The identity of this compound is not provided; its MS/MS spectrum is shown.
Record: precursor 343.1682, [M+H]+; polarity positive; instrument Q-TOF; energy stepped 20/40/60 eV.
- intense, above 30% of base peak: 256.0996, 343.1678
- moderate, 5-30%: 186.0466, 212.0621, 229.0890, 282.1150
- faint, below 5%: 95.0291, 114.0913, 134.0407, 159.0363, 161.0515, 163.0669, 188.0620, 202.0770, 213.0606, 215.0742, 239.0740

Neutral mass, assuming [M+H]+: 343.1682 - 1.0073 = 342.1609 Da.
A 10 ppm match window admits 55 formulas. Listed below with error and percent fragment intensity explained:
C16H26N2O4S -1.2 ppm, 97%
C11H27ClN6O2S +1.3 ppm, 97%
C17H19FN6O +1.4 ppm, 100%
C10H27N6O3PS +1.8 ppm, 91%
Formula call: C17H19FN6O | +1.4 ppm | RDBE 11
Interpretation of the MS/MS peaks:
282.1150 C15H13FN5+, loss of C2H7NO
256.0996 C13H11FN5+, loss of C4H9NO
114.0913 C6H12NO+, loss of C11H8FN5
95.0291 C6H4F+, loss of C11H16N6O
The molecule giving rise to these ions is OCCN1CCN(c2ncnc3c2cnn3-c2ccc(F)cc2)CC1 (C17H19FN6O).
